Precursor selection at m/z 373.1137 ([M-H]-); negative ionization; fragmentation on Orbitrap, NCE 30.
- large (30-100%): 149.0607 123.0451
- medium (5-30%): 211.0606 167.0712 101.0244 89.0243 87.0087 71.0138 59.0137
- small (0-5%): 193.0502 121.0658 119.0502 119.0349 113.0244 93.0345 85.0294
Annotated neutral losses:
C6H10O5 (an anhydrohexose) to 211.0606
Determine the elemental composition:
C16H22O10
Which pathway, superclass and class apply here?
Terpenoids; Monoterpenoids
What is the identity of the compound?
Geniposidic acid
Candidate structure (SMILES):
O=C(O)C1=COC(OC2OC(CO)C(O)C(O)C2O)C2C(CO)=CCC12
Taxonomic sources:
Eucommia ulmoides, Gardenia jasminoides, Galium mollugo and others
